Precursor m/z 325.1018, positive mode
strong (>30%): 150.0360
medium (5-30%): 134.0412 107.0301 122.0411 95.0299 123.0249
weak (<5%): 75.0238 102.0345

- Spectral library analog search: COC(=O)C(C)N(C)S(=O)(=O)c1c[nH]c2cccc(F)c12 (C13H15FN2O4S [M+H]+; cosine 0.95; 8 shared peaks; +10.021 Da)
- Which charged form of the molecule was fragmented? [M+H]+
- Formulas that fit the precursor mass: C15H17FN2O3S (+0.4 ppm), C10H12N8O5 (+4.5 ppm), C9H19F3N2O5S (-6.6 ppm), C15H12N6O3 (-7.9 ppm), C9H17ClF4N4O2 (-9.5 ppm); 74 CHNOPSFCl formulas within 10 ppm
- What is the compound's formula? C15H17FN2O3S
- 2D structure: c12c(F)cccc1[nH]cc2S(=O)(=O)N1CCOCC12CCC2
- MS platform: Bruker timsTOF Pro 2
- CE: 60 eV
- Collision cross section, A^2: 164.2
